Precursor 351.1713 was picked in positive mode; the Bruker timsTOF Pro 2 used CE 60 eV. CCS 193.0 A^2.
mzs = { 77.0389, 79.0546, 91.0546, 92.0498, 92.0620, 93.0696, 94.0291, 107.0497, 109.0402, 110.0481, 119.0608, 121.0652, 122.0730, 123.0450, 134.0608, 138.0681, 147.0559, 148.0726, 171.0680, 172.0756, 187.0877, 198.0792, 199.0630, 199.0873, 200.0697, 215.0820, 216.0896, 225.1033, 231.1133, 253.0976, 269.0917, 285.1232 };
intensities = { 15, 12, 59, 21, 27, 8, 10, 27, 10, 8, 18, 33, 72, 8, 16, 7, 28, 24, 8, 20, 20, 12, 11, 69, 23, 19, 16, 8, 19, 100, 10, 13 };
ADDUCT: [M+H]+
NEUTRAL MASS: 350.1630
PRECURSOR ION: C21H23N2O3+
FRAGMENTS: 253.0976 C15H13N2O2+; 199.0873 C12H11N2O+; 122.0730 C8H10O+
FORMULA: C21H22N2O3
RDBE: 12
GROUPS: amide; methoxy; benzene ring; pyridine
NAME: N-[6-(2-methoxy-4-methylphenoxy)pyridin-3-yl]bicyclo[2.2.1]hept-5-ene-2-carboxamide
SMILES: COc1cc(C)ccc1Oc1ccc(NC(=O)C2CC3C=CC2C3)cn1
